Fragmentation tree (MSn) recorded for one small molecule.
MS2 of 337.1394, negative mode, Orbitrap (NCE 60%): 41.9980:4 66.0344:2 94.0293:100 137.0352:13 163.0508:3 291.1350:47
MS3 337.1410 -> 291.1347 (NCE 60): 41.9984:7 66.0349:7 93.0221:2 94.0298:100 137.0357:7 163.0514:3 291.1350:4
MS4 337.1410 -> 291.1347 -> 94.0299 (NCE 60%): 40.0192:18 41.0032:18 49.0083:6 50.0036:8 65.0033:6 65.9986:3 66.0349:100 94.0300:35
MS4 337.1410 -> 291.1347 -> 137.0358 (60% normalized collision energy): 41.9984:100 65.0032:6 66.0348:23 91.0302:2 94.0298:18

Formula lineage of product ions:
C16H21N2O6- -(CH2O2)-> C15H19N2O4- -(C10H15NO3)-> C5H4NO-
C16H21N2O6- -(CH2O2)-> C15H19N2O4- -(C9H14O2)-> C6H5N2O2-
Name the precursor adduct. [M+HCOO]-. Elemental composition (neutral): C15H20N2O4. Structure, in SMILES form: O=C(NC1CCOC2(CCOCC2)C1)c1cncc(O)c1.
